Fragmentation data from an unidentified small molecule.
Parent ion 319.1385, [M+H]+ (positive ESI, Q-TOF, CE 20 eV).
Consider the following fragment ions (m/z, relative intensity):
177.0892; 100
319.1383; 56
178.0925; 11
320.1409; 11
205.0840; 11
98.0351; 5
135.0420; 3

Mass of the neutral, [M+H]+ basis: 319.1385 - 1.0073 = 318.1312 Da
Mass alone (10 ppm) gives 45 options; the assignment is C13H17F3N4O2, error +2.7 ppm, RDBE 6.
Interpretation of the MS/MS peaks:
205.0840 C10H12F3O+, loss of C3H6N4O
177.0892 C9H12F3+, loss of C4H6N4O2
135.0420 C6H6F3+, loss of C7H12N4O2
98.0351 C3H4N3O+, loss of C10H14F3NO
Portions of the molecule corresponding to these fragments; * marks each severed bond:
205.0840 *C(=O)C12CCC(C(F)(F)F)(CC1)CC2
177.0892 *C12CCC(C(F)(F)F)(CC1)CC2
98.0351 *Cc1nnc(N)o1
Our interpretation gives N-[(5-amino-1,3,4-oxadiazol-2-yl)methyl]-4-(trifluoromethyl)bicyclo[2.2.2]octane-1-carboxamide (C13H17F3N4O2): C1CC2(C(=O)NCc3nnc(N)o3)CCC1(C(F)(F)F)CC2
